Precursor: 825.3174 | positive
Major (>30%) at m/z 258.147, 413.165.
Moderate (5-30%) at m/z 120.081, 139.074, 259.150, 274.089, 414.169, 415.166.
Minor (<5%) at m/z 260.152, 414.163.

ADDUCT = [2M+H]+
FORMULA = C21H24N4O3S
GROUPS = amide; aniline nitrogen; sulfonamide; benzene ring; pyrazole
SMILES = Cc1ccc(N(CCC(=O)Nc2cnn(C)c2)S(=O)(=O)c2ccc(C)cc2)cc1
INSTRUMENT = Bruker timsTOF Pro 2
COLLISION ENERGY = 20/40/60 eV combined
CCS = 286.4
